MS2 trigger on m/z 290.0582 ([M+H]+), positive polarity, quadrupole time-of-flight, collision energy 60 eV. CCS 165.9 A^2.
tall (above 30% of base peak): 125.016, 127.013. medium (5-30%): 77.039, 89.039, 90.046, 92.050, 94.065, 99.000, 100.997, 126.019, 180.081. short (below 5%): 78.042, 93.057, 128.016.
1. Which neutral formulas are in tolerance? C8H12ClN7OS (-1.2 ppm), C15H12ClNO3 (+1.2 ppm), C13H8FN3O4 (+3.6 ppm), C10H21Cl2NS2 (+5.8 ppm), C13H8F5NO (-5.8 ppm); 51 CHNOPSFCl formulas within 10 ppm
2. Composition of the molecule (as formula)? C15H12ClNO3
3. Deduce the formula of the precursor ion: C15H13ClNO3+
4. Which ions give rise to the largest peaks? 125.016 C7H6Cl+, 89.039 C7H5+, 77.039 C6H5+
5. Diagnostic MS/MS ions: 125.016 = chlorobenzyl; 77.039 = phenyl
6. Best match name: 3-[2-(2-chlorophenyl)acetamido]benzoic acid
7. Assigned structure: O=C(Cc1ccccc1Cl)Nc1cccc(C(=O)O)c1
